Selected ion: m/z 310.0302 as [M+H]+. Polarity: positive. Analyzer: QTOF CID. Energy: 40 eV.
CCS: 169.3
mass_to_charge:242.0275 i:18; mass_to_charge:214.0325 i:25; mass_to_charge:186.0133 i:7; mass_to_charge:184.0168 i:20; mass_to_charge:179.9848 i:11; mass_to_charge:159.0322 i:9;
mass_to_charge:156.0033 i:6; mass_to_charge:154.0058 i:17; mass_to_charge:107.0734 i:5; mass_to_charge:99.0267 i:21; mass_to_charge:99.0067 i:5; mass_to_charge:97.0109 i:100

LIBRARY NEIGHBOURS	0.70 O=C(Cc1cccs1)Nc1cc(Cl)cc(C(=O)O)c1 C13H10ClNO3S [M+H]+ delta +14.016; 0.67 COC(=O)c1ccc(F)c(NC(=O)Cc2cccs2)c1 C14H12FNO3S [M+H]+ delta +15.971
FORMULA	C14H12ClNO3S
FRAGMENTS	242.0275 C13H8NO2S+, 214.0325 C12H8NOS+, 184.0168 C8H7ClNO2+, 99.0267 C5H7S+, 97.0109 C5H5S+
SMILES	COC(=O)c1ccc(Cl)c(NC(=O)Cc2cccs2)c1
NAME	methyl 4-chloro-3-[2-(thiophen-2-yl)acetamido]benzoate
